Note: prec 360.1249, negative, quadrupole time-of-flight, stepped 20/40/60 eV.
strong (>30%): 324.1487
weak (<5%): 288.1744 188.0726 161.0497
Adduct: [M+Cl]-
Formula: C16H24ClN3O2
Smiles: CC(CCN1CCN(C)CC1)NC(=O)c1cc(O)ccc1Cl
